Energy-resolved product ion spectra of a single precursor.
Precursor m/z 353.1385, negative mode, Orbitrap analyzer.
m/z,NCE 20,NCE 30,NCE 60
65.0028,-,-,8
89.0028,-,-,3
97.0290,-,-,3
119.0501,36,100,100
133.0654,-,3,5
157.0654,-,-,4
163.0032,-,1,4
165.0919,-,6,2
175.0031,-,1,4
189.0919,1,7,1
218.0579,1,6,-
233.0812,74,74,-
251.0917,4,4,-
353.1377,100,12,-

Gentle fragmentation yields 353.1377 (C21H21O5-) as the main ion, while stronger fragmentation makes 119.0501 (C8H7O-) the main ion.
1. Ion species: [M-H]-
2. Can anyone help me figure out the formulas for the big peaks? 233.0812 C13H13O4-; 119.0501 C8H7O-
3. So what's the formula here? C21H22O5
4. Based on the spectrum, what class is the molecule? Flavans
5. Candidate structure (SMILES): COc1cc(O)c(CC=C(C)C)c2c1C(=O)CC(c1ccc(O)cc1)O2
6. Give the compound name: Isoxanthohumol(Sophora)
7. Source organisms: Humulus lupulus, Sophora flavescens and others
